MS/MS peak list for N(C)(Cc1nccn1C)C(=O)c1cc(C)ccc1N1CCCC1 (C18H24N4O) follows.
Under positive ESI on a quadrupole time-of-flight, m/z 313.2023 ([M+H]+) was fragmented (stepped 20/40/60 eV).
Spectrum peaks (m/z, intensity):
TALL, above 30% of base peak: 170.0971 / 188.1079
MEDIUM, 5-30%: 128.0625 / 154.0661 / 155.0733 / 313.2027
SHORT, below 5%: 91.0545 / 143.0859 / 168.0811
CCS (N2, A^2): 169.7
